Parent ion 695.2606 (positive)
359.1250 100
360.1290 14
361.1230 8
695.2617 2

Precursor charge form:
[2M+Na]+
Neutral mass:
336.1353
What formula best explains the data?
C16H21ClN4O2
Degree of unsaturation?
8
Which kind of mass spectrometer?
Bruker timsTOF Pro 2
Energy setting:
20 eV
Collision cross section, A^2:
259.0
